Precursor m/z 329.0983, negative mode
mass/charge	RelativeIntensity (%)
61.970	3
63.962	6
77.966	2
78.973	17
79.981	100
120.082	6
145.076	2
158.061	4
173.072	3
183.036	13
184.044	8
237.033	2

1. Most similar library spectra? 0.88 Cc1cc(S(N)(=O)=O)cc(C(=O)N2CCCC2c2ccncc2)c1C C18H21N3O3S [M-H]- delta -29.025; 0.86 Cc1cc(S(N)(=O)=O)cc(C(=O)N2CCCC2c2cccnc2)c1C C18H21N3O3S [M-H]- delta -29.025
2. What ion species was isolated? [M-H]-
3. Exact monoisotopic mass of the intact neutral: 330.1050
4. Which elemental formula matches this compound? C14H19FN2O4S
5. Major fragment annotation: 184.044 C8H10NO2S-; 120.082 C8H10N-; 79.981 H2NO2S-; 78.973 HNO2S-; 63.962 O2S-
6. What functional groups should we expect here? amide, alcohol, sulfonamide, benzene ring, pyrrolidine
7. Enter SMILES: C1(F)CC(CO)N(C(=O)c2cc(S(N)(=O)=O)cc(C)c2C)C1
8. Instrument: Bruker timsTOF Pro 2
9. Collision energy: 60 eV
10. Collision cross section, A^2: 173.6
